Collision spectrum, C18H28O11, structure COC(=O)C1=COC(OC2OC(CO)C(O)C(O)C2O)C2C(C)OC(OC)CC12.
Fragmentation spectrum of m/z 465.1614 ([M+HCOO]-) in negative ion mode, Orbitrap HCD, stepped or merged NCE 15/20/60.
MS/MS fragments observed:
(44.9979, 999) CHO2-,
(67.0186, 50) C4H3O-,
(68.9979, 58) C3HO2-,
(101.0241, 126) C4H5O3-,
(127.0398, 161) C6H7O3-,
(257.1020, 458) C12H17O6-,
(465.1599, 146)
